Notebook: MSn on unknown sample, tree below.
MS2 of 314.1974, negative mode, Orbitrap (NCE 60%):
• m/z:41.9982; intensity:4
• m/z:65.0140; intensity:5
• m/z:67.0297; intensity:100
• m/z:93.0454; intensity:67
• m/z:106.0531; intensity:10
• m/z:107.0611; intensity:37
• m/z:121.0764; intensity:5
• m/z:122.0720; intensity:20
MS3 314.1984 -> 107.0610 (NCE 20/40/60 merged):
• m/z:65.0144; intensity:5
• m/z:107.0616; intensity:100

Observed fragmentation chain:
C17H24N5O- -(C11H17N3O)-> C6H7N2-
Which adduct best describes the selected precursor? [M-H]-. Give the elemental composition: C17H25N5O. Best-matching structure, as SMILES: OC1CC(Cn2cccn2)CC1NCc1cc(C2CCC2)[nH]n1.
